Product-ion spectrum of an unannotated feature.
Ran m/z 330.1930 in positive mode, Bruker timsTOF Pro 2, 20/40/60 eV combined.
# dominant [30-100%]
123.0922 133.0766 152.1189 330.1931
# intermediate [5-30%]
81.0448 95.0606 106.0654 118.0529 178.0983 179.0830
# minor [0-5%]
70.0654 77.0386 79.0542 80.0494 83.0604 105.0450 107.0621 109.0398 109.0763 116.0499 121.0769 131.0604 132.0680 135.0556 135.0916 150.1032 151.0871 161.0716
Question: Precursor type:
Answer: [M+H]+
Question: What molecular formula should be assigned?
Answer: C17H23N5O2
Question: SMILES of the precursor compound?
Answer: O=C(c1c[nH]nc1C1CCOCC1)N1CCCC(c2ncc[nH]2)C1
